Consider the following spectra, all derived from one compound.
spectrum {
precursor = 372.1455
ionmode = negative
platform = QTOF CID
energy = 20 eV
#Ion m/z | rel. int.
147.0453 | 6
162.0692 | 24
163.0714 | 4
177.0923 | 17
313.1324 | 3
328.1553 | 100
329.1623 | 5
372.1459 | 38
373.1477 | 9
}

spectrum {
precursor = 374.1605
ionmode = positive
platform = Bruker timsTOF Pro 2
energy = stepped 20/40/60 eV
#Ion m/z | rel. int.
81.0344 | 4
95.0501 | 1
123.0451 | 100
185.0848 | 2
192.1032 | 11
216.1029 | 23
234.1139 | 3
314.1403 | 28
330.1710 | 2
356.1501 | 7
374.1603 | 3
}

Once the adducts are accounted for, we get 373.1528 from 372.1455 as [M-H]-, 373.1532 from 374.1605 as [M+H]+.
FORMULA	C20H23NO6
FRAGMENTS	from the [M-H]- precursor, 328.1553 C19H22NO4-, 313.1324 C18H19NO4-, 177.0923 C11H13O2-, 162.0692 C10H10O2-, 147.0453 C9H7O2-
SMILES	COc1cc2c(cc1OC)C(CC(=O)O)N(C(=O)c1cc(C)oc1C)CC2
NAME	2-[2-(2,5-dimethylfuran-3-carbonyl)-6,7-dimethoxy-1,2,3,4-tetrahydroisoquinolin-1-yl]acetic acid
